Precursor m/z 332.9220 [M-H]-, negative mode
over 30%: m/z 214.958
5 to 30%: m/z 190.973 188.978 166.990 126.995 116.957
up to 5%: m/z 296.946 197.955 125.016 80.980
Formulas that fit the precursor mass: C12H8Cl2O3S2 (+0.3 ppm), C8H5Cl2FO9 (-0.6 ppm), C10HClF6O2S (+0.8 ppm); 28 CHNOPSFCl formulas within 5 ppm
What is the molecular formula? C12H8Cl2O3S2
What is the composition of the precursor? C12H7Cl2O3S2-
Structural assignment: O=C(CS(=O)(=O)c1ccc(Cl)cc1)c1ccc(Cl)s1
Instrument: Orbitrap ID-X
Collision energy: 45% (normalized)
